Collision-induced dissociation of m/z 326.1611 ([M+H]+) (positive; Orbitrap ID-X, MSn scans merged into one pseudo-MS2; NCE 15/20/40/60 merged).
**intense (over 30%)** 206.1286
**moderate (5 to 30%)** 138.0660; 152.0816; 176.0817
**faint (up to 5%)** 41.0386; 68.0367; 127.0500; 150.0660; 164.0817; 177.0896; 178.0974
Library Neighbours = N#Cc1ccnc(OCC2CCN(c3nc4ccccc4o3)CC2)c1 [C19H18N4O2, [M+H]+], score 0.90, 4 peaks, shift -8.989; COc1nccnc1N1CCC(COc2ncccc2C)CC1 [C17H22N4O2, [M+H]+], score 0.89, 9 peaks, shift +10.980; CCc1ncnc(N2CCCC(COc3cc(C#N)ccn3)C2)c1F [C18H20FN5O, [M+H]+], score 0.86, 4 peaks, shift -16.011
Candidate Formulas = C17H19N5O2 (-0.2 ppm), C9H20F5N5O2 (+0.3 ppm), C9H21ClFN9O (-1.0 ppm), C11H25Cl2N7 (-3.2 ppm), C14H25F2NO3S (+4.6 ppm); 15 CHNOPSFCl formulas within 5 ppm
Formula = C17H19N5O2
Precursor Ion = C17H20N5O2+
Fragments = 206.1286 C11H16N3O+, 178.0974 C9H12N3O+, 177.0896 C9H11N3O+, 176.0817 C9H10N3O+, 152.0816 C7H10N3O+, 150.0660 C7H8N3O+, 138.0660 C6H8N3O+
Rdbe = 11
Smiles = COc1cnc(N2CCC(COc3cc(C#N)ccn3)CC2)nc1
